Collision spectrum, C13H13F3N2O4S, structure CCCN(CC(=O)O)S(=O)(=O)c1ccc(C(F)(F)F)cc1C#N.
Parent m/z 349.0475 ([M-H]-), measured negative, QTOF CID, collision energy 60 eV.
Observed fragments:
moderate, 5-30%:
118.010
intense, 30-100%:
98.003 [C7N-] 146.005 166.011 170.022 [C8H3F3N-] 186.017
